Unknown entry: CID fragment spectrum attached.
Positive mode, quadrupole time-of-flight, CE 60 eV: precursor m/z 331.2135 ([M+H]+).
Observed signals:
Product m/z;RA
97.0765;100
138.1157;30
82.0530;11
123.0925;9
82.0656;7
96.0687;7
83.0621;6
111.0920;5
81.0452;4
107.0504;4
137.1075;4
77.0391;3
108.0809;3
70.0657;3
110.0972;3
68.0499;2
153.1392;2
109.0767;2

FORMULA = C18H26N4O2
SMILES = Cc1noc(C2CN(CC(C)(C)Oc3ccccc3)CCN2C)n1
